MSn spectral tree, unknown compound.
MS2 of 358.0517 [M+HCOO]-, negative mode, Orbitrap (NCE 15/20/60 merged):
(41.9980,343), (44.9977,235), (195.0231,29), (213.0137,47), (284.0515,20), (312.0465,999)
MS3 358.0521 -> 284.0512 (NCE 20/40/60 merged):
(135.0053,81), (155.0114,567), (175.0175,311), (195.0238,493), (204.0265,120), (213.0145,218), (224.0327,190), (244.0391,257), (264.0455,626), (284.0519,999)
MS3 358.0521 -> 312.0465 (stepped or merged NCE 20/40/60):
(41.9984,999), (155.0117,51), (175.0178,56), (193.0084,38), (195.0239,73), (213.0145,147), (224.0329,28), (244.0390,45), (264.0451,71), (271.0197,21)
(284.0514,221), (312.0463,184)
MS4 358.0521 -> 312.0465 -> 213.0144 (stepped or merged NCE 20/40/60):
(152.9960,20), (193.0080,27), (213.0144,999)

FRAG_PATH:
C13H10F6NO4- -(C2H2O3)-> C11H8F6NO-
C13H10F6NO4- -(CH2O2)-> C12H8F6NO2- -(C4H5NO2)-> C8H3F6-
Question: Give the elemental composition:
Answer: C12H9F6NO2
Question: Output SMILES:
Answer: CC1NC(=O)OC1c1cc(C(F)(F)F)cc(C(F)(F)F)c1
